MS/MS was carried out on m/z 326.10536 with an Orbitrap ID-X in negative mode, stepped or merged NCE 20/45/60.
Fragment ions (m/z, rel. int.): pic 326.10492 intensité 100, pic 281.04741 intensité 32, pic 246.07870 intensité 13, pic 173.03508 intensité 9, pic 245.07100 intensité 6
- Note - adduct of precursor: [M-H]-
- Which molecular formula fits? C18H18ClN3O
- Propose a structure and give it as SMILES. CCNCc1cc(Nc2ccnc3cc(Cl)ccc23)ccc1O
- Chemical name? desethylamodiaquine
